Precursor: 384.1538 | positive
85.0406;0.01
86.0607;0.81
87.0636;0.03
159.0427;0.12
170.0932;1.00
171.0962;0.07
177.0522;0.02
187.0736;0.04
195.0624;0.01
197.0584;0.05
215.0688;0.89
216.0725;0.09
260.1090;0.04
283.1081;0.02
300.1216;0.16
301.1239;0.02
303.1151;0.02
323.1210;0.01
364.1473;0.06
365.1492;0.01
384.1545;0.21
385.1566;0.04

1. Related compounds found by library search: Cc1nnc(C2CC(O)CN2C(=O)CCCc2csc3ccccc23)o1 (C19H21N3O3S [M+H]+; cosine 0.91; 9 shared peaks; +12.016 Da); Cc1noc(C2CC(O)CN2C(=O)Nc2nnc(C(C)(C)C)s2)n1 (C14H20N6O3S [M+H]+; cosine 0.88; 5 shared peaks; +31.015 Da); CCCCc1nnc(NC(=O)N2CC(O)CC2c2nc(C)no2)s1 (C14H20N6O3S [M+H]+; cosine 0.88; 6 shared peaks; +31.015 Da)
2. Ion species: [M+H]+
3. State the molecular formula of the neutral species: C18H20F3N3O3
4. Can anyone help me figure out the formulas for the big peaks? 300.1216 C15H17F3NO2+, 215.0688 C11H10F3O+, 86.0607 C4H8NO+
5. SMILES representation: o1nc(C)nc1C1COCCN1C(=O)CCCc1cccc(C(F)(F)F)c1
6. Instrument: Bruker timsTOF Pro 2
7. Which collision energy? 20 eV
8. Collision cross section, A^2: 176.2
